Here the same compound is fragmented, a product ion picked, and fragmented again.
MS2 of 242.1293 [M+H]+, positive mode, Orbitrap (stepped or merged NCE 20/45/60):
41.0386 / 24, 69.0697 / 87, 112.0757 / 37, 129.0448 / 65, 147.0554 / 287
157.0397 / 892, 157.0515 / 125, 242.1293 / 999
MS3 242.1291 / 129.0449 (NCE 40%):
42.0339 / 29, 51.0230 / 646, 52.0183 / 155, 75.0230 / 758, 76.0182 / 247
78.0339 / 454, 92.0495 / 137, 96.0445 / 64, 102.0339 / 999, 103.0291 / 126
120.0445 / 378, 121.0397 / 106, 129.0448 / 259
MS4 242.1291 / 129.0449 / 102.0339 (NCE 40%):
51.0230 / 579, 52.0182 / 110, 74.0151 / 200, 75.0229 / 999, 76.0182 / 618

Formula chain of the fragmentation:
C14H16N3O+, minus C6H11NO gives C8H5N2+, minus CHN gives C7H4N+
FORMULA: C14H15N3O
SMILES: c1(C(=O)N2CCCCC2)ccc2nccnc2c1
NAME: Ampalex
